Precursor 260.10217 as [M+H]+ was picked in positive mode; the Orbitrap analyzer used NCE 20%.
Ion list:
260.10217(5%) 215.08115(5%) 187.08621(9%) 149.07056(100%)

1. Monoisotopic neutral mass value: 259.0957
2. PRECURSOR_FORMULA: C13H14N3O3+
3. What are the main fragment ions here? 215.08115 C12H11N2O2+, 187.08621 C11H11N2O+, 149.07056 C8H9N2O+
4. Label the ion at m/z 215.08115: C12H11N2O2+
5. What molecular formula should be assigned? C13H13N3O3
6. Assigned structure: C1(N2Cc3c(N)cccc3C2=O)CCC(=O)NC1=O
7. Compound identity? Lenalidomide
